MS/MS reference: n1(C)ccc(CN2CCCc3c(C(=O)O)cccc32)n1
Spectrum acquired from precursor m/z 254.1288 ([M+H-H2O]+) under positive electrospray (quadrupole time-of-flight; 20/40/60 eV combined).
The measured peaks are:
157.0769 ... 5%
169.0781 ... 9%
171.0918 ... 5%
185.1086 ... 5%
198.1032 ... 8%
210.1054 ... 9%
211.1106 ... 7%
226.0980 ... 7%
226.1350 ... 13%
254.1295 ... 100%
CCS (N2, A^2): 153.9
